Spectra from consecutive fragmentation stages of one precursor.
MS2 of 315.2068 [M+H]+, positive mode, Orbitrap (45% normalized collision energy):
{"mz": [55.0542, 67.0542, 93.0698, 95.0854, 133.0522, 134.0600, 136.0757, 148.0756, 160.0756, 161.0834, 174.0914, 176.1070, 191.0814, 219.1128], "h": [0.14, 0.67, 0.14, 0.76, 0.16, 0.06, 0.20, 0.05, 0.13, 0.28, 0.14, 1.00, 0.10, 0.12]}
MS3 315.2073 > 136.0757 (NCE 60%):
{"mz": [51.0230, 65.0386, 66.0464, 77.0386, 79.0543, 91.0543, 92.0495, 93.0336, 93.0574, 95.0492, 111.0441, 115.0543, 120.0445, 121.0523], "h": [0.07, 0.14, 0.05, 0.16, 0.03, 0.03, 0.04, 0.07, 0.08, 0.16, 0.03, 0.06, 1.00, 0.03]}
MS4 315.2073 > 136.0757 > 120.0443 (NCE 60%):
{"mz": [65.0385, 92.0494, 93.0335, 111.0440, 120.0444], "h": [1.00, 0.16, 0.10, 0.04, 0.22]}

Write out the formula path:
C19H27N2O2+ -(C11H17NO)-> C8H10NO+ -(CH4)-> C7H6NO+
{"formula": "C19H26N2O2", "smiles": "O=C(NC1CCN(c2ccccc2OC)C1)C(C1CC1)C1CC1"}
